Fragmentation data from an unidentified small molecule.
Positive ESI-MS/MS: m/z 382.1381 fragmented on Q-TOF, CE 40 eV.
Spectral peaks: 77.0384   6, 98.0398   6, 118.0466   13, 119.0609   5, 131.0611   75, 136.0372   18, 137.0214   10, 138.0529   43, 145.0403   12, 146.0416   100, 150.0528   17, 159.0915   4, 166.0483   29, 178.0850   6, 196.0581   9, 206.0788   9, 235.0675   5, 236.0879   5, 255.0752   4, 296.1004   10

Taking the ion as [M+H]+, the neutral mass is 382.1381 - 1.0073 = 381.1308 Da.
Formula: C18H18F3N3O3, +2.1 ppm, RDBE 10 (one of 116 candidates at 10 ppm).
Peak-by-peak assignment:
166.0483 C6H7F3NO+, loss of C12H12N2O2
150.0528 C6H7F3N+, loss of C12H12N2O3
146.0416 C6H6F2NO+, loss of C12H13FN2O2
138.0529 C5H7F3N+, loss of C13H12N2O3
136.0372 C5H5F3N+, loss of C13H14N2O3
Record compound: 1-[3-(3-phenyl-1,2,4-oxadiazol-5-yl)-3-(trifluoromethyl)pyrrolidin-1-yl]-2-(prop-2-en-1-yloxy)ethan-1-one [C18H18F3N3O3] FC(F)(F)C1(c2nc(-c3ccccc3)no2)CCN(C(=O)COCC=C)C1
